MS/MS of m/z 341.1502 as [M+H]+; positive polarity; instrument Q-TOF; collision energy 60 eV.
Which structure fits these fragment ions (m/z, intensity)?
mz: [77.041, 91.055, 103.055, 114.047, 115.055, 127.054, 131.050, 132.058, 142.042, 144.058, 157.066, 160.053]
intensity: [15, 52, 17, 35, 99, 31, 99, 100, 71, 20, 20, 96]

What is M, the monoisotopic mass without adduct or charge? 340.1423
Parent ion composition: C19H21N2O4+
Major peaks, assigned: 160.053 C10H8O2+; 142.042 C10H6O+; 132.058 C9H8O+; 131.050 C9H7O+; 115.055 C9H7+
Which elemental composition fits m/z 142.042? C10H6O+
Interpret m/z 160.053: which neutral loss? C9H13N2O2
Substructure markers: 91.055 = benzyl/tropylium; 77.041 = phenyl
Proposed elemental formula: C19H20N2O4
RDB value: 11
What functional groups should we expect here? amide; methoxy; benzene ring
Write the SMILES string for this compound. COc1ccc(C2CC2C(=O)Nc2cc(C(N)=O)ccc2OC)cc1
